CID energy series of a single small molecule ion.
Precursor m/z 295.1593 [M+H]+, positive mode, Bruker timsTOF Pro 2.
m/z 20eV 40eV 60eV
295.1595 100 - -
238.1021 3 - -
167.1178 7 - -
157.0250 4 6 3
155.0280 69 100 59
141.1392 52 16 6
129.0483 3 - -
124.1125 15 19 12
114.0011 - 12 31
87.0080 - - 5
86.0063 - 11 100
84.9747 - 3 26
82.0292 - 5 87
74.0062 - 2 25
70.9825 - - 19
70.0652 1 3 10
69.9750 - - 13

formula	C14H22N4OS
smiles	CNc1snc(C)c1C(=O)NC1CCN(C2CC2)CC1
name	N-(1-cyclopropylpiperidin-4-yl)-3-methyl-5-(methylamino)-1,2-thiazole-4-carboxamide
